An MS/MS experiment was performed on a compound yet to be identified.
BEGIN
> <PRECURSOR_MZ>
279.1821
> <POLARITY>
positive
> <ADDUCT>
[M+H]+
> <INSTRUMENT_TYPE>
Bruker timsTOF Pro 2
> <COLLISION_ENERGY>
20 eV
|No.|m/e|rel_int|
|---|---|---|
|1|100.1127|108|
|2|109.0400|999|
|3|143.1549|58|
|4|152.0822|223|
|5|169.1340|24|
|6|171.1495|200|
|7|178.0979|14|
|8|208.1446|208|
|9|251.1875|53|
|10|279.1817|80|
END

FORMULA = C14H22N4O2
SMILES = Cc1[nH]ncc1C(=O)N1CCN(CC(C)C)C(=O)C1C
